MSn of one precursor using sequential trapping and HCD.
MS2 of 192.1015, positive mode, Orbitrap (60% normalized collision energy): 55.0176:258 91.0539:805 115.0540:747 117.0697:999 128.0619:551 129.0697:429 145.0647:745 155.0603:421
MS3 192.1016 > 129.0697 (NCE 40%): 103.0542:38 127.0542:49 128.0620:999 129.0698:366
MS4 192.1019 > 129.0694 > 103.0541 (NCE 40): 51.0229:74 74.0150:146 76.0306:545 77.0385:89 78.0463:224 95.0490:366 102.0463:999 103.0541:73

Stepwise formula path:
C11H14NO2+ -(CH5NO2)-> C10H9+ -(C2H2)-> C8H7+
1. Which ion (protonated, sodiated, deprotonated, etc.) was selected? [M+H]+
2. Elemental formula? C11H13NO2
3. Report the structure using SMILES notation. O=C(O)C1CNCC1c1ccccc1
4. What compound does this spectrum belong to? (3S,4R)-4-phenylpyrrolidine-3-carboxylic acid
